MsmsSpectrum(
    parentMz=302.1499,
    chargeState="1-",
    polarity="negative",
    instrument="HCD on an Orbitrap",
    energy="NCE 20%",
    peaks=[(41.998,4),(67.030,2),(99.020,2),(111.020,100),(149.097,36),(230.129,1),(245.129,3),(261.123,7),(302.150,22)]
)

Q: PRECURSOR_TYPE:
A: [M-H]-
Q: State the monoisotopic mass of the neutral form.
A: 303.1583
Q: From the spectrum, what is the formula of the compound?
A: C16H21N3O3
Q: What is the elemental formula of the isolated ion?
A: C16H20N3O3-
Q: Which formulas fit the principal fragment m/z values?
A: 149.097 C10H13O-; 111.020 C4H3N2O2-; 41.998 CNO-
Q: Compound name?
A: 2-(4-tert-butylphenoxy)-N-(4-methyl-1,2,5-oxadiazol-3-yl)propanamide
Q: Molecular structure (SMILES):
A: Cc1nonc1NC(=O)C(C)Oc1ccc(C(C)(C)C)cc1
